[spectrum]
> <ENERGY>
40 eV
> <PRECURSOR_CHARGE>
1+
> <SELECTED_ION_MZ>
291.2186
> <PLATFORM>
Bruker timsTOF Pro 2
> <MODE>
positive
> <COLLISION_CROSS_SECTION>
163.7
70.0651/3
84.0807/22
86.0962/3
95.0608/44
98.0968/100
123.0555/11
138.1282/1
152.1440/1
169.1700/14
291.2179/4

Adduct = [M+H]+
Neutral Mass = 290.2107
Formula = C16H26N4O
Fragments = 169.1700 C10H21N2+; 123.0555 C6H7N2O+; 98.0968 C6H12N+; 95.0608 C5H7N2+; 86.0962 C5H12N+; 84.0807 C5H10N+
Smiles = c1(CC(=O)N2CCC(CN3CCCCC3)C2)cnn(C)c1
